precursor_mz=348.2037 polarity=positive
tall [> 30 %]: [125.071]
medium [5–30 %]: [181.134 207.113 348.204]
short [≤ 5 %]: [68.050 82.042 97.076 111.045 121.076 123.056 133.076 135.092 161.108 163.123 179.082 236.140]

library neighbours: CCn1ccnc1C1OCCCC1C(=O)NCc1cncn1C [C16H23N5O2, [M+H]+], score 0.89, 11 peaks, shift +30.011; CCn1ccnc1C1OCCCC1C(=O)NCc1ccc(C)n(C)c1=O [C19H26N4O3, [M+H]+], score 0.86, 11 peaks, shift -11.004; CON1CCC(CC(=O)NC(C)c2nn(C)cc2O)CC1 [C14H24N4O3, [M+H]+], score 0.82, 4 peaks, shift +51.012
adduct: [M+H]+
candidate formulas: C17H25N5O3 (+2.0 ppm), C16H30ClN3O3 (-3.3 ppm), C17H33NO2S2 (+3.3 ppm), C16H29NO7 (+5.8 ppm), C12H23F2N9O (-8.5 ppm); 24 CHNOPSFCl formulas within 10 ppm
formula: C17H25N5O3
smiles: CCn1ccnc1C1OCCCC1C(=O)NCc1cn(C)nc1OC
name: rac-(2R,3R)-2-(1-ethyl-1H-imidazol-2-yl)-N-[(3-methoxy-1-methyl-1H-pyrazol-4-yl)methyl]oxane-3-carboxamide
instrument: Bruker timsTOF Pro 2
collision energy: stepped 20/40/60 eV
ccs: 181.8
